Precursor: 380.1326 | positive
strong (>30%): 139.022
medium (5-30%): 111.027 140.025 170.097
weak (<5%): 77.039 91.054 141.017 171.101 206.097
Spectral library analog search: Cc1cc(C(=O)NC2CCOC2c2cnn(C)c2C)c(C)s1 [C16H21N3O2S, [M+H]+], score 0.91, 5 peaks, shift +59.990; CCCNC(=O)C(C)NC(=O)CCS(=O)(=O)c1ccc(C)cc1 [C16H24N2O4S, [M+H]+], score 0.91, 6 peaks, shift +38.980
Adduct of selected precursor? [M+H]+
Calc. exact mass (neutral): 379.1242
Which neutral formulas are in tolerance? C22H21NO3S (+2.9 ppm), C9H23F2N7O3S2 (-4.9 ppm), C10H27FN5O3PS2 (-6.3 ppm), C12H16F3N7O4 (+9.9 ppm); 114 CHNOPSFCl formulas within 10 ppm
Which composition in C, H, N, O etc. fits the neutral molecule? C22H21NO3S
Peak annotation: 206.097 C15H12N+, 170.097 C12H12N+, 139.022 C7H7OS+, 111.027 C6H7S+
What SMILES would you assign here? Cc1ccc(S(=O)(=O)CCC(=O)Nc2ccccc2-c2ccccc2)cc1
MS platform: Bruker timsTOF Pro 2
Collision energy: 40 eV
CCS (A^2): 192.5
